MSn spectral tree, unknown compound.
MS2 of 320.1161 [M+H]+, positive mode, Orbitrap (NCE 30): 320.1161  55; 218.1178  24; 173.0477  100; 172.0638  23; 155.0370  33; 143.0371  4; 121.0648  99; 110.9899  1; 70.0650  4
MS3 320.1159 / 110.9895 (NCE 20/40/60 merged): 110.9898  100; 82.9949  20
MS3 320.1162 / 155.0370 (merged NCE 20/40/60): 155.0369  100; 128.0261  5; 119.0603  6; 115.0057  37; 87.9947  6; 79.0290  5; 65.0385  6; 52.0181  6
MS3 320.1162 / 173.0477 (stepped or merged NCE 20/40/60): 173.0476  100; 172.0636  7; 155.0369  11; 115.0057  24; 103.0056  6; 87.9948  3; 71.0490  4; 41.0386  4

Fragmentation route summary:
C16H19ClN3O2+, minus C9H11NO2 gives C7H8ClN2+
Formula: C16H18ClN3O2
Smiles: COc1ccccc1CC(=O)N1CC(Cn2cc(Cl)cn2)C1
